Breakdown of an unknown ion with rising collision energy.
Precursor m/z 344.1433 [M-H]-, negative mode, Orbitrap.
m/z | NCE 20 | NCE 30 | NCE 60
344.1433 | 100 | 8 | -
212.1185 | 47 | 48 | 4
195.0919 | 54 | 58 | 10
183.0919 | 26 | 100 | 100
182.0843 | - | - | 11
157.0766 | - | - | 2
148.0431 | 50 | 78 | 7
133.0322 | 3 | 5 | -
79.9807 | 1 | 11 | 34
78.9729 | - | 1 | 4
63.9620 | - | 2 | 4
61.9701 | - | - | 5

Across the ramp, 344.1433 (C18H22N3O2S-) is the base peak at the low end and 183.0919 (C12H11N2-) at the high end.
- Main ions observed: 212.1185 C13H14N3-, 195.0919 C13H11N2-, 183.0919 C12H11N2-, 182.0843 C12H10N2-, 148.0431 C5H10NO2S-, 79.9807 H2NO2S-
- Give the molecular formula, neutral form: C18H23N3O2S
- Candidate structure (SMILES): O=S(=O)(CCC1CC1)N1CCCC1c1ncc(-c2ccccc2)[nH]1
